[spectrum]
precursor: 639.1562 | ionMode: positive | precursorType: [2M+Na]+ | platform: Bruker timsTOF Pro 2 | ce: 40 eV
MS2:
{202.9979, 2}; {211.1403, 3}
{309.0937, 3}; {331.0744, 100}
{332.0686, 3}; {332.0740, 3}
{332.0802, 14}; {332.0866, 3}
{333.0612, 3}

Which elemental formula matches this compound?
C14H16N2O4S
Ring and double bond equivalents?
8
